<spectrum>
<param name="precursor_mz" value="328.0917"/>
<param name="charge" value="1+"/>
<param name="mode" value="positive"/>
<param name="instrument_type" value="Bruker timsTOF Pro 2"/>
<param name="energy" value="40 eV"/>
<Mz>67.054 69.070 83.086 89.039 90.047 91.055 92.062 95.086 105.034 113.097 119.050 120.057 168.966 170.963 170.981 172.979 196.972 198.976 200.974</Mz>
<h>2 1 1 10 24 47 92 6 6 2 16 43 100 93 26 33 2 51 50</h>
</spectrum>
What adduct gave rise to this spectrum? [M+H]+. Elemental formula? C15H22BrNO2. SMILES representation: C1COCCC1C(C)NCc1cccc(Br)c1OC.
